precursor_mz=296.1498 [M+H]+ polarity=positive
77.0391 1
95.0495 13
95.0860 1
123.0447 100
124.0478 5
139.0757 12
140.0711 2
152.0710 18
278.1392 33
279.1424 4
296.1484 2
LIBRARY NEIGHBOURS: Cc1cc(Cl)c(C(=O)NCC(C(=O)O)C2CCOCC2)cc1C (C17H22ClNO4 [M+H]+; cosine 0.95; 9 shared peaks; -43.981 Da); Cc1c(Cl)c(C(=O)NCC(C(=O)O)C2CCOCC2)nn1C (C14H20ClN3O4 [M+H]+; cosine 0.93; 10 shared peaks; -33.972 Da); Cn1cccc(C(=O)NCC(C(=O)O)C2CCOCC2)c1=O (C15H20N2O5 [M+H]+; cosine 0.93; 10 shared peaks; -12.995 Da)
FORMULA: C15H21NO5
RDBE: 6
SMILES: C1CC(C(CNC(=O)c2oc(C)cc2C)C(=O)O)CCO1
NAME: 3-[(3,5-dimethylfuran-2-yl)formamido]-2-(oxan-4-yl)propanoic acid
INSTRUMENT: Bruker timsTOF Pro 2
COLLISION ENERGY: stepped 20/40/60 eV
CCS: 168.7
